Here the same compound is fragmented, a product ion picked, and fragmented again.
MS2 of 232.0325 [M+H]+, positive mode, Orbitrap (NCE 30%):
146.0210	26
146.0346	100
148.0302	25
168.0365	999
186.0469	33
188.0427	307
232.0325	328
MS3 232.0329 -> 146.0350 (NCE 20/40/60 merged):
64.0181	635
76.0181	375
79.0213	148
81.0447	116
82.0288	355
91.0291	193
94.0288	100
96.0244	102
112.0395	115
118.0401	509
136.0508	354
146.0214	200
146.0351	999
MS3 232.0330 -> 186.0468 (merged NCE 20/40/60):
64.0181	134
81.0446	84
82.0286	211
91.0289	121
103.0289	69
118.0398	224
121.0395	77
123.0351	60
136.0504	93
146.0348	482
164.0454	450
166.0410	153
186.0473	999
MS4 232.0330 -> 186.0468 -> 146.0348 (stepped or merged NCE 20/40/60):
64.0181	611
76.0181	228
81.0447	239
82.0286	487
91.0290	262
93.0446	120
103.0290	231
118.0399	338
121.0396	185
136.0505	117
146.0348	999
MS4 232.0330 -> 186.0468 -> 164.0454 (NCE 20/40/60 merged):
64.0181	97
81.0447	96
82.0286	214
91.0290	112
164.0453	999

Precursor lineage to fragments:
C8H5F3N3O2+ -(CHF3O)-> C7H4N3O+
Formula: C8H4F3N3O2
Smiles: O=C(O)c1nnc2c(C(F)(F)F)cccn12
